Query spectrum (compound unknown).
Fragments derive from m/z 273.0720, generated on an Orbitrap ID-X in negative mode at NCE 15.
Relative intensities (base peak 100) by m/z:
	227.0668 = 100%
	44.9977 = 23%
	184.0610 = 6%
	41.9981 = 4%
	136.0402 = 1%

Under [M+HCOO]-, neutral M equals 273.0720 - 44.9982 = 228.0738 Da.
Considering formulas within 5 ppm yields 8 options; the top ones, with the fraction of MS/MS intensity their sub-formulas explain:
C12H17ClS -0.7 ppm, 92%
C10H13FN2OS +2.3 ppm, 100%
C7H14F2N2O2S -2.7 ppm, 99%
C9H12N2O5 -3.6 ppm, 100%
C5H8F4N6 -3.8 ppm, 96%
Tied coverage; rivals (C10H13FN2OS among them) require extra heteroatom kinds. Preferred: C9H12N2O5, -3.6 ppm, RDBE 5.
My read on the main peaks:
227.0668 C9H11N2O5-, loss of formic acid from the adduct (CH2O2)
184.0610 C8H10NO4-, loss of C2H3NO3
41.9981 CNO-, loss of C9H13NO6; cyanate
Name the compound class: Pyrimidine 2-deoxyribonucleosides
Here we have 2'-DEOXYURIDINE, C9H12N2O5, whose SMILES is O=c1ccn(C2CC(O)C(CO)O2)c(=O)[nH]1.
